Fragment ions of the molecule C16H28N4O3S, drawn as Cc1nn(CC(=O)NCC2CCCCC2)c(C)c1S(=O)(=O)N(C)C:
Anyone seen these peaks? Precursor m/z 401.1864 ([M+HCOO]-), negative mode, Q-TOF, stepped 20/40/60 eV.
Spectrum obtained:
m/z: 355.1811; 173.0399; 216.0822; 172.0309; 109.0768; 108.0699; 109.0796
Intensity: 100; 58; 28; 19; 10; 5; 2
annotation: C16H27N4O3S-; -; -; -; C6H9N2-; C6H8N2-; -
